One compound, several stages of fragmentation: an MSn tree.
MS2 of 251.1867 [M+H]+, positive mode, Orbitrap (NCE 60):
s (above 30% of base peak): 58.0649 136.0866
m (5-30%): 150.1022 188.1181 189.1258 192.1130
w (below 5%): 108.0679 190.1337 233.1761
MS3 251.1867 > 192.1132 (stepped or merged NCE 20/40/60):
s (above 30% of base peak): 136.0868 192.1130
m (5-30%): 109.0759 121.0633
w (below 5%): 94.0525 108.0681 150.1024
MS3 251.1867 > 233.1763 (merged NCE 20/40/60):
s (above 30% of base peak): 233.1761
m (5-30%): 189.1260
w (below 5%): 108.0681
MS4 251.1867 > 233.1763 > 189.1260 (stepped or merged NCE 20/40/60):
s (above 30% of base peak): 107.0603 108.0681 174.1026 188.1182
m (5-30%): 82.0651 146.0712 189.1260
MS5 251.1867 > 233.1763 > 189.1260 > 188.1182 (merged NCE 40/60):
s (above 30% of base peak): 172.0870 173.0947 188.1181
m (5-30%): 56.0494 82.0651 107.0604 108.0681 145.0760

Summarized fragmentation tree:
C13H23N4O+ -(C3H9N)-> C10H14N3O+
C13H23N4O+ -(H2O)-> C13H21N4+ -(C2H6N)-> C11H15N3+ -(H)-> C11H14N3+
Formula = C13H22N4O
Smiles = CCc1cc(N2CCC(O)(CN(C)C)C2)ncn1
